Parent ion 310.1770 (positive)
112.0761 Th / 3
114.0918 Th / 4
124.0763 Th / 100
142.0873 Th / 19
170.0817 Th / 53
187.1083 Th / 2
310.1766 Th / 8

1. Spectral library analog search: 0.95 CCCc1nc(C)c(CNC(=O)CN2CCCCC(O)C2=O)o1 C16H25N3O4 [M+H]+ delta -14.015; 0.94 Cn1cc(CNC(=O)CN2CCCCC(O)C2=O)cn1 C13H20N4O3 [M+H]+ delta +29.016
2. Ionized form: [M+H]+
3. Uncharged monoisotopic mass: 309.1689
4. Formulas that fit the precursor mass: C18H22F3N (-2.3 ppm), C15H23N3O4 (+2.8 ppm), C12H27N3O4S (-8.1 ppm), C10H21F2N7O2 (-8.9 ppm); 20 CHNOPSFCl formulas within 10 ppm
5. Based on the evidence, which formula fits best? C15H23N3O4
6. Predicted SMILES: o1c(CC)nc(C)c1CNC(=O)CN1CCCCC(O)C1=O
7. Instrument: Bruker timsTOF Pro 2
8. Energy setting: 20 eV
9. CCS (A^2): 166.0
